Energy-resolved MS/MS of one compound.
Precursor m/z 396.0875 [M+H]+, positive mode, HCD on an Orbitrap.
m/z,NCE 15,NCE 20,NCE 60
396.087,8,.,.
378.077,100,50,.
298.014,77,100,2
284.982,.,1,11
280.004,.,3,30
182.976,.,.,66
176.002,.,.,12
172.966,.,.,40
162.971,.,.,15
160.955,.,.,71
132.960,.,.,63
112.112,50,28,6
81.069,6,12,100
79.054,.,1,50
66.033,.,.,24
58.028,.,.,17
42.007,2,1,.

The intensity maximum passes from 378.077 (C18H18Cl2N3O2+) at low energy to 81.069 (C6H9+) at high energy.
formula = C18H19Cl2N3O3
smiles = CN(CC1(O)CCCC1)C(=O)c1ccc(Oc2cccc(Cl)c2Cl)nn1
